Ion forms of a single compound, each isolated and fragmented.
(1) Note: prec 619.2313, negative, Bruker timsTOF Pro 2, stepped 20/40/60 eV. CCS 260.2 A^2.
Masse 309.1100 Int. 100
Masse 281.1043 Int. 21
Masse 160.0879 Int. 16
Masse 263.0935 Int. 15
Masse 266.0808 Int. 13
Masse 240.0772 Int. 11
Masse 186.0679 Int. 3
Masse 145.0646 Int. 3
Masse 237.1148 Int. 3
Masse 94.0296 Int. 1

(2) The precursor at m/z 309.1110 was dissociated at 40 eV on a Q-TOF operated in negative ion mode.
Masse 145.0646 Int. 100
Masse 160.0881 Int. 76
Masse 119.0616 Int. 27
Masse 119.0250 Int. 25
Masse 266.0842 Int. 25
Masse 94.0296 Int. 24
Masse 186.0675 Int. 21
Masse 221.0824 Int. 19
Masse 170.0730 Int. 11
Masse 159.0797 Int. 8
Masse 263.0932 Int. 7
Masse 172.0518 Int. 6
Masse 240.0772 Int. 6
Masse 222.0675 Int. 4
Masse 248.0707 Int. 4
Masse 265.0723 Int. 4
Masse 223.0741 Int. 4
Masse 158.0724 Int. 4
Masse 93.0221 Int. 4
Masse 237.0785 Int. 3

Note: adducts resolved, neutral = 310.1193 from 619.2313 as [2M-H]-, 310.1183 from 309.1110 as [M-H]-.
formula: C15H14N6O2
fragments: from the [2M-H]- precursor, 309.1100 C15H13N6O2-
smiles: Cc1ccc(NC(=O)c2cccnc2O)cc1-n1nnnc1C
